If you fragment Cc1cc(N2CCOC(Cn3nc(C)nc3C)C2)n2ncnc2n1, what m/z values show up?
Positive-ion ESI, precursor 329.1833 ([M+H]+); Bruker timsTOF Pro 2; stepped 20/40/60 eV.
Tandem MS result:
95.0617,4 <C5H7N2+>
109.0523,11
134.0723,2 <C7H8N3+>
136.0878,17 <C7H10N3+>
149.0808,4 <C7H9N4+>
150.0786,3 <C6H8N5+>
154.0985,6 <C7H12N3O+>
176.0941,16 <C8H10N5+>
188.0938,2 <C9H10N5+>
194.1047,10 <C8H12N5O+>
232.1203,9 <C11H14N5O+>
329.1855,100 <C15H21N8O+>
